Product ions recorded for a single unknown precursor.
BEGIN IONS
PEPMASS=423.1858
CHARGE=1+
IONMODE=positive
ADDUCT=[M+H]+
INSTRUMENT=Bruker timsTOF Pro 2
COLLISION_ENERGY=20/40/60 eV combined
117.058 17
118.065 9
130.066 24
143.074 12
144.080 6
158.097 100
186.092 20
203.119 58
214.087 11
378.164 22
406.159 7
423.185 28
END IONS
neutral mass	422.1776
formula	C23H26N4O2S
smiles	CC1CC(C(N)=O)c2ccccc2N1CC(=O)Nc1sc2c(c1C#N)CCCCC2
